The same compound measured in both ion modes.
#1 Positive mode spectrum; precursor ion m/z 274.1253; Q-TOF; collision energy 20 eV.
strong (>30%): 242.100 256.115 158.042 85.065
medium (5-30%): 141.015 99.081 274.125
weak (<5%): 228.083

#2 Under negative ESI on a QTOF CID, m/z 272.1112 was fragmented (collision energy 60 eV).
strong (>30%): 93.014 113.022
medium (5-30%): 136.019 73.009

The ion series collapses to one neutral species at 273.1180 from 274.1253 as [M+H]+, 273.1185 from 272.1112 as [M-H]-.
Formula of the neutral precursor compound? C13H17F2NO3. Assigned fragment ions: from the [M-H]- precursor, 113.022 C6H3F2-, 93.014 C6H2F-, 73.009 C6H-. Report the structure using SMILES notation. OCCC(C)(COC)NC(=O)c1ccc(F)c(F)c1.
